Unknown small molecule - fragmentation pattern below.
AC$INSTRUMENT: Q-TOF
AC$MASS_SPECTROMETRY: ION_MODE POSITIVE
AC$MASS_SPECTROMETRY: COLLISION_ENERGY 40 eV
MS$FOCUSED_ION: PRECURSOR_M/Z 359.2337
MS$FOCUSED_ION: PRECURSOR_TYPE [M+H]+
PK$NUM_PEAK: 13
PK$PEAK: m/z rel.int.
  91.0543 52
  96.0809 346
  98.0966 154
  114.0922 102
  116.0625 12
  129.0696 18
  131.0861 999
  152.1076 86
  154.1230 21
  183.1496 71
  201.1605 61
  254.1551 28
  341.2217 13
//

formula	C21H30N2O3
smiles	C1CN(C(=O)C2CCCc3ccccc32)CCC1(O)CN1CCOCC1
